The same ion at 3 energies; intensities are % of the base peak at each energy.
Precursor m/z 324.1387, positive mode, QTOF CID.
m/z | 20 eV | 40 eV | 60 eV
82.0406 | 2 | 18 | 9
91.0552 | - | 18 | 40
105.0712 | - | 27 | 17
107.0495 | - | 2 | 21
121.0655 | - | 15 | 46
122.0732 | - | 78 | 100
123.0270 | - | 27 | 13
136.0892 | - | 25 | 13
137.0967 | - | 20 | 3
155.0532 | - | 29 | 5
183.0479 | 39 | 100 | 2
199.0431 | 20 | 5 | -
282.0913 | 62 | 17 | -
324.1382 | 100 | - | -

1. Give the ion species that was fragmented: [M+H]+
2. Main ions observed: 282.0913 C12H16N3O3S+; 199.0431 C9H11O3S+; 183.0479 C9H11O2S+; 155.0532 C8H11OS+; 137.0967 C9H13O+; 123.0270 C7H7S+; 121.0655 C8H9O+; 105.0712 C8H9+
3. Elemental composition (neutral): C15H21N3O3S
4. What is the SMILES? c1c(NS(=O)(=O)c2ccc(OC)c(C)c2C)cnn1C(C)C
